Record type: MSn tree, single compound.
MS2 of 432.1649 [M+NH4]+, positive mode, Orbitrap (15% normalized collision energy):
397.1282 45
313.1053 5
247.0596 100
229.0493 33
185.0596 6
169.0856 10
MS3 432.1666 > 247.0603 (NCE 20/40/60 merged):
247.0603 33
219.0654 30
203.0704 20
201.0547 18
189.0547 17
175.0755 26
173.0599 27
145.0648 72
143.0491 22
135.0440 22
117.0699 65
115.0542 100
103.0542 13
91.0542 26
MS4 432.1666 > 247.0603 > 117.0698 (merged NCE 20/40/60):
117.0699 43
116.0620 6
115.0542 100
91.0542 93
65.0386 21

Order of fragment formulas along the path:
C22H26NO8+ -(C9H15NO3)-> C13H11O5+
{"formula": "C22H22O8", "name": "podophyllotoxin", "smiles": "c1(OC)cc(C2c3cc4c(cc3C(O)C3COC(=O)C23)OCO4)cc(OC)c1OC", "main_family": "Berberidaceae"}
